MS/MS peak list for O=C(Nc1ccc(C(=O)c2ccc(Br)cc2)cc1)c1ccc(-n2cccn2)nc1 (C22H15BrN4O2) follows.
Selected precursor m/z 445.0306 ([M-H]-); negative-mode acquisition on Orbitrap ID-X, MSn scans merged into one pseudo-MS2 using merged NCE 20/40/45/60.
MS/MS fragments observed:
40.0191 3
41.9981 8
50.0035 17
65.0145 3
66.0349 9
67.0295 98
78.9183 36
93.0458 78
94.0297 6
117.0457 29
144.0565 100
220.0401 7
299.9661 12
445.0308 61
